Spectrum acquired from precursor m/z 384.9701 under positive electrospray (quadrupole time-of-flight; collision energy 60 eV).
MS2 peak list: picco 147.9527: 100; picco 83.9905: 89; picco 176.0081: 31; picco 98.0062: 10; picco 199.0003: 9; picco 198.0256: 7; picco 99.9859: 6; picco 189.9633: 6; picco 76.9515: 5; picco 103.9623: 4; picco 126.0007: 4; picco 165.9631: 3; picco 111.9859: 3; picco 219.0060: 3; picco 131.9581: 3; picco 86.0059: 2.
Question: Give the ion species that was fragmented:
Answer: [M+H]+
Question: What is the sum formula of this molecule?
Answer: C12H8ClF3N2O3S2
Question: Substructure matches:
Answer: amide, benzene ring, thiazole, trifluoromethyl, aryl chloride
Question: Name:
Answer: N-[2-chloro-6-(trifluoromethyl)phenyl]-2-(1,3-thiazole-2-sulfonyl)acetamide
Question: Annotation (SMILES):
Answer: O=C(CS(=O)(=O)c1nccs1)Nc1c(Cl)cccc1C(F)(F)F
